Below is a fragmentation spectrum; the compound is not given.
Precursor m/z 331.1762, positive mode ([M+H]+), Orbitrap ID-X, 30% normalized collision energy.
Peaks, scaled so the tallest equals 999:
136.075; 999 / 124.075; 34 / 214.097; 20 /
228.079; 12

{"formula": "C17H22N4O3", "smiles": "Cc1cc(C)c(CNC(=O)c2n[nH]c3c2CC(C)OC3C)c(=O)[nH]1"}
